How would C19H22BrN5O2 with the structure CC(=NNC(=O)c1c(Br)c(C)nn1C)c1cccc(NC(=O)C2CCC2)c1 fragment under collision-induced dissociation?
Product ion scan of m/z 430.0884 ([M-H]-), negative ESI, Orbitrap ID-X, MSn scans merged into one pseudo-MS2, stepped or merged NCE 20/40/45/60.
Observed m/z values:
LARGE [above 30% of base peak] at m/z 78.919 131.945 172.972 174.067 185.072 213.103 256.109 430.088.
